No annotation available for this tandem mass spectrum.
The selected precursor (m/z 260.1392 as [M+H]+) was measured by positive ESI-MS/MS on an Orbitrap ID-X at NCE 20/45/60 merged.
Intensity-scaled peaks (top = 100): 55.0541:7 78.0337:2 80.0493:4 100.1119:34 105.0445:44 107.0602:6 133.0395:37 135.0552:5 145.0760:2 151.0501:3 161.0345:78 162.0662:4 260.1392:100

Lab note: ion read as [M+H]+, so M = 260.1392 - 1.0073 = 259.1319 Da.
My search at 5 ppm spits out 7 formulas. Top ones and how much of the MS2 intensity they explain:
C14H17N3O2 -0.6 ppm, 100%
C6H19ClFN7O -1.7 ppm, 49%
C7H17N9S -3.2 ppm, 43%
Best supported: C14H17N3O2, mass error -0.6 ppm, RDBE 8.
Reading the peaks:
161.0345 C8H5N2O2+, loss of C6H13N
133.0395 C7H5N2O+, loss of C7H13NO
105.0445 C6H5N2+, loss of C8H13NO2
100.1119 C6H14N+, loss of C8H4N2O2
55.0541 C4H7+, loss of C10H11N3O2
Structure: O=C1Cc2c(C(=O)N3CCCCCC3)ccnc2N1 (C14H17N3O2).
